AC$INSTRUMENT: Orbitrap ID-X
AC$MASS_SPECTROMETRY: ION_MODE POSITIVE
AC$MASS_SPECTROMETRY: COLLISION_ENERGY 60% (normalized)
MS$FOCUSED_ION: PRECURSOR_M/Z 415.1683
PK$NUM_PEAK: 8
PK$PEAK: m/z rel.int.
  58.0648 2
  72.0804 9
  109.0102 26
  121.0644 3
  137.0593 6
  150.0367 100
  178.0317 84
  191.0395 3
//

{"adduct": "[M+H]+", "candidate_formulas": "C22H26N2O4S (-0.7 ppm), C17H29F2O7P (-2.1 ppm), C13H25F6N4O2P (-2.2 ppm); 83 CHNOPSFCl formulas within 5 ppm", "formula": "C22H26N2O4S", "fragments": "178.0317 C9H8NOS+, 150.0367 C8H8NS+, 121.0644 C8H9O+, 109.0102 C6H5S+, 72.0804 C4H10N+", "diagnostic_ions": "58.0648 = dimethyliminium", "groups": "ester; lactam; methoxy; tertiary amine; thioether; benzene ring", "name": "diltiazem", "smiles": "COc1ccc(C2Sc3ccccc3N(CCN(C)C)C(=O)C2OC(C)=O)cc1"}
